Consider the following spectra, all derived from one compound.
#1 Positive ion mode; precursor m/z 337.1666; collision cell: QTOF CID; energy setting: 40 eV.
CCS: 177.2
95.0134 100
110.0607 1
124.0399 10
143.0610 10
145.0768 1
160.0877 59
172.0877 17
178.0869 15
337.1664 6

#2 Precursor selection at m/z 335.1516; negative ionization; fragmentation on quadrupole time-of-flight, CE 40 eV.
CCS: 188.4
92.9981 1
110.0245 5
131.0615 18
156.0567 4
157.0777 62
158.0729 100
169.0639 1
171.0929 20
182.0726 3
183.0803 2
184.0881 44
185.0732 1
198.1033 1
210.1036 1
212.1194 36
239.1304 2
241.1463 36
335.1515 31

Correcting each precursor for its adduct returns 336.1593 from 337.1666 as [M+H]+; 336.1589 from 335.1516 as [M-H]-.
- State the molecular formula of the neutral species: C19H20N4O2
- Fragment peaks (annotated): from the [M+H]+ precursor, 178.0869 C10H12NO2+, 172.0877 C10H10N3+, 160.0877 C9H10N3+, 124.0399 C6H6NO2+, 95.0134 C5H3O2+
- Annotated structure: Cc1ccc2ncnc(NC3CCN(C(=O)c4ccco4)CC3)c2c1
